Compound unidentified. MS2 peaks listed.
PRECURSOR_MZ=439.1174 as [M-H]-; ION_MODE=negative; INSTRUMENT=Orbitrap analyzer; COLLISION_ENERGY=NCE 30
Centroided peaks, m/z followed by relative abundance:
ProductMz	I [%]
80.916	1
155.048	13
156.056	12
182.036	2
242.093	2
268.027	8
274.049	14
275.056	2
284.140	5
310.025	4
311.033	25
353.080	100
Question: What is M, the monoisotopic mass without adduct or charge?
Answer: 440.1251
Question: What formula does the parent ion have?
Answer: C22H20ClN4O4-
Question: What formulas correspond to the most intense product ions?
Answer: 353.080 C18H14ClN4O2-; 311.033 C15H8ClN4O2-; 156.056 C9H6N3-
Question: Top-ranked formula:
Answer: C22H21ClN4O4
Question: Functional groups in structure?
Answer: carboxylic acid; benzene ring; pyridine; indole; aryl chloride
Question: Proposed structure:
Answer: CC(C)Oc1ncc(-c2nc(-c3cccc4c3ccn4CCCC(=O)O)no2)cc1Cl
